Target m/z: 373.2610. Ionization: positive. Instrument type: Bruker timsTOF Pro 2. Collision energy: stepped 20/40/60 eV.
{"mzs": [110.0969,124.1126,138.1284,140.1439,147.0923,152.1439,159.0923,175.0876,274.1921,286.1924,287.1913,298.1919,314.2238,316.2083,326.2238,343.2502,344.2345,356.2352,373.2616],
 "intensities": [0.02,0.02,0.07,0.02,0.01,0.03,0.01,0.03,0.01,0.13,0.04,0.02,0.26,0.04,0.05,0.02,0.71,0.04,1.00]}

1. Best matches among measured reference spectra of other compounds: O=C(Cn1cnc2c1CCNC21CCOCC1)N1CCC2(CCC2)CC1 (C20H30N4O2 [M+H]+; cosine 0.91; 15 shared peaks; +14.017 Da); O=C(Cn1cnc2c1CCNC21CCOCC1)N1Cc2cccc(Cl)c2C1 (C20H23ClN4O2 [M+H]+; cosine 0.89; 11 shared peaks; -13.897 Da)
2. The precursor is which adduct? [M+H]+
3. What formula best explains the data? C21H32N4O2
4. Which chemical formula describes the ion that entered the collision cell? C21H33N4O2+
5. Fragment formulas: 344.2345 C20H30N3O2+; 326.2238 C20H28N3O+; 314.2238 C19H28N3O+; 286.1924 C17H24N3O+; 138.1284 C9H16N+
6. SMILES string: O=C(Cn1cnc2c1CCNC21CCOCC1)N1CCC(C2CCC2)CC1
7. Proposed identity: 1-(4-cyclobutylpiperidin-1-yl)-2-{1,5,6,7-tetrahydrospiro[imidazo[4,5-c]pyridine-4,4'-oxan]-1-yl}ethan-1-one
